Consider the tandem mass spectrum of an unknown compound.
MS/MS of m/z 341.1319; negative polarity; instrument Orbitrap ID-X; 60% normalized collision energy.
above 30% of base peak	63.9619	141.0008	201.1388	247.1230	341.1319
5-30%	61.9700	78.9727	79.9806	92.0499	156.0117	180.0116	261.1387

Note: [M-H]- assumed; M = 341.1319 + 1.0073 = 342.1392 Da.
34 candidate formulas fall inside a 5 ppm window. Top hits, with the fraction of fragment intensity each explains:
C9H20F2N8O2S -1.8 ppm, 95%
C19H22N2O2S -3.0 ppm, 100%
C10H24FN6O2PS -3.3 ppm, 95%
C12H27N2O5PS +3.9 ppm, 69%
With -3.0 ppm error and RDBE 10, C19H22N2O2S fits the fragments better than the alternatives.
Subformula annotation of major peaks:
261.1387 C18H17N2-, loss of CH4O2S
201.1388 C13H17N2-, loss of C6H4O2S
141.0008 C6H5O2S-, loss of C13H16N2
63.9619 O2S-, loss of C19H21N2
61.9700 NOS-, loss of C19H21NO
Annotation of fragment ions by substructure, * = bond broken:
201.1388 *N=C(*)Nc1c(C(C)C)cccc1C(C)C
141.0008 *c1ccccc1S(*)(=O)=O
Taken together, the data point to CC(C)c1cccc(C(C)C)c1NC1=NS(=O)(=O)c2ccccc21 (C19H22N2O2S).
